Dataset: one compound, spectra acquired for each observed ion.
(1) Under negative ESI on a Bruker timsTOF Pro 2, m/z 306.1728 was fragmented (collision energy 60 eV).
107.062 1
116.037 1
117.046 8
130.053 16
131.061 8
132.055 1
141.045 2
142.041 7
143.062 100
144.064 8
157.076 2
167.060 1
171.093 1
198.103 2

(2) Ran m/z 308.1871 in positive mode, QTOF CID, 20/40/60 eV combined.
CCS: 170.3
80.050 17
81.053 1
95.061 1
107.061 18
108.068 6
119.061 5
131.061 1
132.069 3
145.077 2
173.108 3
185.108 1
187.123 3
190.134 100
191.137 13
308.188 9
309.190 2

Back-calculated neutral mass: 307.1801 from 306.1728 as [M-H]-, 307.1798 from 308.1871 as [M+H]+.
Q: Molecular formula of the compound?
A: C18H21N5
Q: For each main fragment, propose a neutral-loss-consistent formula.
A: from the [M+H]+ precursor, 190.134 C11H16N3+, 173.108 C11H13N2+, 119.061 C7H7N2+, 107.061 C6H7N2+, 80.050 C5H6N+
Q: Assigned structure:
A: Nc1cc(CN2CCCCC2c2nc3ccccc3[nH]2)ccn1
